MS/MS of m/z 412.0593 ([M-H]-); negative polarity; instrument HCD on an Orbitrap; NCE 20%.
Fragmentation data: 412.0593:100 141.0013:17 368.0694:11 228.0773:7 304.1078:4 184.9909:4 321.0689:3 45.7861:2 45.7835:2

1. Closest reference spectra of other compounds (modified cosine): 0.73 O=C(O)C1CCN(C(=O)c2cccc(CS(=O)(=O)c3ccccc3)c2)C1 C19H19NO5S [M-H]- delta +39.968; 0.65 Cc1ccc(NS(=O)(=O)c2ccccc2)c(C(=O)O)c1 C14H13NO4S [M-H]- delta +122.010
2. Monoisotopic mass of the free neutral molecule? 413.0682
3. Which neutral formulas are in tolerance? C20H16FN3O2S2 (-0.5 ppm), C15H17ClFN7S2 (+1.5 ppm), C28H12FNS (-2.1 ppm), C19H15N3O6S (-3.8 ppm); 116 CHNOPSFCl formulas within 5 ppm
4. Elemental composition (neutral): C19H15N3O6S
5. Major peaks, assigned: 368.0694 C18H14N3O4S-; 321.0689 C18H13N2O2S-; 228.0773 C12H10N3O2-; 184.9909 C7H5O4S-; 141.0013 C6H5O2S-
6. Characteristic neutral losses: CO2 (carbon dioxide) to 368.0694
7. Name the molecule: Alofanib
8. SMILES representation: c1ccc(S(=O)(=O)Nc2cc(-c3cccnc3)c(C)cc2[N+](=O)[O-])cc1C(=O)O
